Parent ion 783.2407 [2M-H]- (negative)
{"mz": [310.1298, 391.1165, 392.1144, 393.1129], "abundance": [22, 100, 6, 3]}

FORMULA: C14H19F3N6O2S
SMILES: Cc1c(N2CCC(CS(N)(=O)=O)CC2)nn2c(C(F)(F)F)nnc2c1C
INSTRUMENT: Bruker timsTOF Pro 2
COLLISION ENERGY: 40 eV
CCS: 260.0
